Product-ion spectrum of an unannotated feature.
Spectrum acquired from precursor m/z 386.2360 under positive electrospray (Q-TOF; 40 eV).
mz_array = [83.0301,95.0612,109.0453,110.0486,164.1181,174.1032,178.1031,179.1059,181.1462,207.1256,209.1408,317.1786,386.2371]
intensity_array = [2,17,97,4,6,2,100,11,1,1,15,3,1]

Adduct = [M+H]+
Neutral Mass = 385.2278
Precursor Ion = C21H29FN5O+
Fragments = 209.1408 C10H17N4O+, 178.1031 C11H13FN+, 164.1181 C9H14N3+, 109.0453 C7H6F+
Diagnostic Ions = 109.0453 = fluorobenzyl
Formula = C21H28FN5O
Rdbe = 10
Groups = amide, tertiary amine, benzene ring, pyrrolidine, aryl fluoride
Smiles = CC(C)c1nnc2n1CC(NC(=O)C1CCCN1Cc1ccc(F)cc1)CC2
